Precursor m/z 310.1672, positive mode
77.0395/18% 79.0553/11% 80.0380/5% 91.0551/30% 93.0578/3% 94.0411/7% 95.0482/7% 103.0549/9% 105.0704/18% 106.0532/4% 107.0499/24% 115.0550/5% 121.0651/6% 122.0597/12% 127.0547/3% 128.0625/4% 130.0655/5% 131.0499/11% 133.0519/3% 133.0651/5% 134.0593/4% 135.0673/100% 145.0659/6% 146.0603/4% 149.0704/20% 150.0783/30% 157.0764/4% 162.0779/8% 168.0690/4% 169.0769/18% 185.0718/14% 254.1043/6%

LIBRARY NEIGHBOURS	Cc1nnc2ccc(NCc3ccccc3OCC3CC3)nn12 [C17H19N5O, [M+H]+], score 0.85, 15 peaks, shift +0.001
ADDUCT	[M+H]+
NEUTRAL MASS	309.1590
CANDIDATE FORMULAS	C17H19N5O (+3.1 ppm), C11H21F2N5O3 (-4.3 ppm), C14H29ClNO2P (-8.2 ppm); 20 CHNOPSFCl formulas within 10 ppm
FORMULA	C17H19N5O
GROUPS	benzene ring
NAME	N-{[2-(cyclopropylmethoxy)phenyl]methyl}-2-methyl-[1,2,4]triazolo[1,5-b]pyridazin-6-amine
SMILES	Cc1nc2ccc(NCc3ccccc3OCC3CC3)nn2n1
INSTRUMENT	Bruker timsTOF Pro 2
COLLISION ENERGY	60 eV
CCS	179.6
